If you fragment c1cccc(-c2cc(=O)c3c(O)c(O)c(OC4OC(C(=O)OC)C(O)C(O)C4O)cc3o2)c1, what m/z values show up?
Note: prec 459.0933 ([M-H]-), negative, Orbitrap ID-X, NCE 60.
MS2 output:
       M/Z          I
---------------------
   136.987          2
   169.065          6
   195.044          2
   197.060          6
   223.039          6
   225.055          3
   241.050          6
   251.034          6
   268.037          5
   269.044        100
